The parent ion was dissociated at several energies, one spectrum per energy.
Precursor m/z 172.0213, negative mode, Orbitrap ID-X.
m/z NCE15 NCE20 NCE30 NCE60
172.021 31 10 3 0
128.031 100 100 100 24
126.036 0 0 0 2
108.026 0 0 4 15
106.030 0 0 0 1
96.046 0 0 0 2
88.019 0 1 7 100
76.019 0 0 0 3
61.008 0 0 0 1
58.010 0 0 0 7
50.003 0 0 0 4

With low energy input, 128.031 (C6H4F2N-) is the prominent product ion; with high energy input, 88.019 (C6H2N-) is.
- Which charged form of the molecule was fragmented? [M-H]-
- Assign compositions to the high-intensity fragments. 128.031 C6H4F2N-; 108.026 C6H3FN-; 88.019 C6H2N-
- Give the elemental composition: C7H5F2NO2
- Proposed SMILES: O=C(O)c1ccc(C(F)F)nc1
- What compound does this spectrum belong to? 6-(DIFLUOROMETHYL)NICOTINIC ACID
